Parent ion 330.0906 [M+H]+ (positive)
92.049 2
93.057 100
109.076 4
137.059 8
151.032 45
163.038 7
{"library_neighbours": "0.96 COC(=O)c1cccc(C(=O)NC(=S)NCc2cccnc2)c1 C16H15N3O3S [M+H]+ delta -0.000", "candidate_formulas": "C16H15N3O3S (-0.3 ppm), C14H17FNO5P (+1.5 ppm), C9H21ClN5O2PS (-2.7 ppm); 36 CHNOPSFCl formulas within 5 ppm", "formula": "C16H15N3O3S", "groups": "amide, benzene ring, pyridine", "smiles": "O=C(NC(=S)NCc1cccnc1)c1ccc2c(c1)OCCO2", "instrument": "Orbitrap ID-X", "collision_energy": "60% (normalized)"}
